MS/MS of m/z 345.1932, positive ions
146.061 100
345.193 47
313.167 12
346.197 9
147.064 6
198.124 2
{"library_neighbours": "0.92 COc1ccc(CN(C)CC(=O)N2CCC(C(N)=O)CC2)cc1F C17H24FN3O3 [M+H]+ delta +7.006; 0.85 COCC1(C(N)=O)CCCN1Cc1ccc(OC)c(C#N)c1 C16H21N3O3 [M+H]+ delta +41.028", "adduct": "[M+H]+", "formula": "C18H24N4O3", "fragments": "313.167 C17H21N4O2+, 146.061 C9H8NO+", "neutral_losses": "CH4O (methanol) to 313.167", "rdbe": "9", "smiles": "c1(OC)ccc(CN2CCC3C(C2)NC(=O)N3CCOC)cc1C#N", "instrument": "Bruker timsTOF Pro 2", "collision_energy": "20 eV", "ccs": "191.2"}
